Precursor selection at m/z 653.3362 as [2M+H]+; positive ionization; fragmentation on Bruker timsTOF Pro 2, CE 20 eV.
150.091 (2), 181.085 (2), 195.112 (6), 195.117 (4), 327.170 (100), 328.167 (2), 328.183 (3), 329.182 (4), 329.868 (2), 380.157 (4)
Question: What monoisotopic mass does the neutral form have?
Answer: 326.1630
Question: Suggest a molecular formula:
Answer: C19H22N2O3
Question: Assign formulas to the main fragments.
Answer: 327.170 C19H23N2O3+, 195.112 C10H15N2O2+
Question: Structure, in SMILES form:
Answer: C1c2ccccc2C(NC(=O)NCCc2cccc(OC)c2)C1O
Question: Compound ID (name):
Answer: 3-[(1S,2R)-2-hydroxy-2,3-dihydro-1H-inden-1-yl]-1-[2-(3-methoxyphenyl)ethyl]urea
